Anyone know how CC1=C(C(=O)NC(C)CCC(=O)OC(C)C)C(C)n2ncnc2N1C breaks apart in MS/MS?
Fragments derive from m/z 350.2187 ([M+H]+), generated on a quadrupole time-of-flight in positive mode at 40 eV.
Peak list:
strong (>30%): 191.093 [C9H11N4O+]
medium (5-30%): 163.098 [C8H11N4+] 101.060 [C5H9O2+] 149.082 [C7H9N4+] 176.070 [C10H10NO2+]
weak (<5%): 136.084 135.067 [C6H7N4+] 165.114 [C8H13N4+]
